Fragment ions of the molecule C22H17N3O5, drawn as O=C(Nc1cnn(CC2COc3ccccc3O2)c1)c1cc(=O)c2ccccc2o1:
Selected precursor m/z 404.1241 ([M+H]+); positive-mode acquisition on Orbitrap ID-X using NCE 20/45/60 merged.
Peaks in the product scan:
S above 30% of base peak: 404.124 | M 5-30%: 121.028 / 294.088 / 91.054 / 119.049 / 149.059 / 295.095 / 121.064 / 296.103 | W below 5%: 254.056 / 109.028 / 256.072
